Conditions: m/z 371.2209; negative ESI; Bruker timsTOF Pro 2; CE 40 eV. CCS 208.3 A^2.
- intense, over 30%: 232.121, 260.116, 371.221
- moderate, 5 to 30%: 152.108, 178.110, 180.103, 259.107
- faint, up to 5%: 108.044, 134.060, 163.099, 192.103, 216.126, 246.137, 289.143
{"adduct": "[M-H]-", "formula": "C19H28N6O2", "name": "1-cyclohexyl-5-oxo-N-[2-(piperazin-1-yl)pyrimidin-5-yl]pyrrolidine-3-carboxamide", "smiles": "O=C(Nc1cnc(N2CCNCC2)nc1)C1CC(=O)N(C2CCCCC2)C1"}
